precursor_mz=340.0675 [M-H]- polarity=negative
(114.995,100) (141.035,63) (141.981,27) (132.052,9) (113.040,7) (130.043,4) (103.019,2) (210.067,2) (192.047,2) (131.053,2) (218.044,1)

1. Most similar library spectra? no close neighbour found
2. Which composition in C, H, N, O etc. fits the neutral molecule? C15H14ClF2N3O2
3. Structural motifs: amide; benzene ring; pyrazole; aryl chloride
4. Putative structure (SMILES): Cn1cc(Cl)c(NC(=O)C2CC2c2ccc(OC(F)F)cc2)n1
5. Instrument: Bruker timsTOF Pro 2
6. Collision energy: 60 eV
7. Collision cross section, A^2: 185.9
